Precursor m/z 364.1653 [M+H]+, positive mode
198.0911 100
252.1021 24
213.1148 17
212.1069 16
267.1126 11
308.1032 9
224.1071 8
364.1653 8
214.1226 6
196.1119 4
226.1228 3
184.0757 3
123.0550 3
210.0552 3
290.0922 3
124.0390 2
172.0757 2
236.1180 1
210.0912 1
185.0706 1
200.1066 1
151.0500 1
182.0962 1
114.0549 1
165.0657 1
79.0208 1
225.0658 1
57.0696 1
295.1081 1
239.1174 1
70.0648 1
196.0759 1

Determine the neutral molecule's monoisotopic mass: 363.1583. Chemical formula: C21H21N3O3. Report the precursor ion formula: C21H22N3O3+. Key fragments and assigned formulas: 308.1032 C17H14N3O3+; 267.1126 C16H15N2O2+; 252.1021 C16H14NO2+; 224.1071 C15H14NO+; 214.1226 C14H16NO+; 213.1148 C14H15NO+; 212.1069 C14H14NO+; 198.0911 C13H12NO+. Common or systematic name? Austamide. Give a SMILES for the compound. CC1(C)C=CN2C(=O)C3=CCCN3C(=O)C2CC12Nc1ccccc1C2=O. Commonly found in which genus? Aspergillus. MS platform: Orbitrap ID-X. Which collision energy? 45% (normalized).
